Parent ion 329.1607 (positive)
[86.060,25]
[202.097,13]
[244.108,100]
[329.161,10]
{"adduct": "[M+H]+", "formula": "C17H20N4O3", "fragments": "244.108 C13H14N3O2+; 202.097 C11H12N3O+; 86.060 C4H8NO+", "name": "N-[4-(4-methyl-6-oxo-1,6-dihydropyrimidin-2-yl)phenyl]-2-(morpholin-3-yl)acetamide", "smiles": "Cc1cc(=O)nc(-c2ccc(NC(=O)CC3COCCN3)cc2)[nH]1", "instrument": "Orbitrap ID-X", "collision_energy": "NCE 20%"}
